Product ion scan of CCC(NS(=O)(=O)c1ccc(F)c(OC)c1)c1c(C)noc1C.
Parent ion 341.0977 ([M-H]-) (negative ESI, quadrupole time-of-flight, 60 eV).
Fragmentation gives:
    [125.029,100]
    [188.990,32]
    [126.012,13]
    [110.018,12]
    [98.018,8]
    [79.981,7]
    [204.014,5]
